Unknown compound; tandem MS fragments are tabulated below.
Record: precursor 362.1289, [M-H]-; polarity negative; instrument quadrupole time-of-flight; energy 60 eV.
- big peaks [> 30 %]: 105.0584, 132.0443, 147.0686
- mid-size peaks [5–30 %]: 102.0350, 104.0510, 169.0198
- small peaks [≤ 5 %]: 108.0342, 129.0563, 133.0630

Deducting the [M-H]- adduct from the precursor gives 362.1289 + 1.0073 = 363.1362 Da.
Q: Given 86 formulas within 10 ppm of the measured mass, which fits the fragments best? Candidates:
C16H21N5O3S -0.9 ppm, 100%
C14H15F2N9O -1.6 ppm, 100%
C16H19ClFN7 -3.5 ppm, 100%
On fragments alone C16H21N5O3S and C14H15F2N9O are a draw. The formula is C16H21N5O3S (-0.9 ppm, RDBE 9).
Can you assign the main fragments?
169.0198 C5H5N4OS-, loss of C11H15NO2
132.0443 C8H6NO-, loss of C8H14N4O2S
105.0584 C7H7N-, loss of C9H13N4O3S
104.0510 C7H6N-, loss of C9H14N4O3S
102.0350 C7H4N-, loss of C9H16N4O3S
Annotated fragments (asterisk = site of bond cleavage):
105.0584 *Nc1cc(*)ccc1C
104.0510 *Nc1cc(*)ccc1C
102.0350 *Nc1cc(*)ccc1C
The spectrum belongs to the C16H21N5O3S compound CC(=O)Nc1cc(S(=O)(=O)N2CCC(n3cncn3)CC2)ccc1C.
